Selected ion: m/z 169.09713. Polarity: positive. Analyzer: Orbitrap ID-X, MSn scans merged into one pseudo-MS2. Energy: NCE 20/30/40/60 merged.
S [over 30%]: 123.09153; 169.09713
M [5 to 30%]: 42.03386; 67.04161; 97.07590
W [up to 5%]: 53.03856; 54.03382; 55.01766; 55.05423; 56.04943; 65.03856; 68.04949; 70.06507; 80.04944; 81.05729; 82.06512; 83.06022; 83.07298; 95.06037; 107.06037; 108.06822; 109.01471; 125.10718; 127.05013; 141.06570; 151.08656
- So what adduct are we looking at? [M+H]+
- Best-fit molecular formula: C8H12N2O2
- Structure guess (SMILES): Cc1n[nH]c(C)c1C(C)C(=O)O
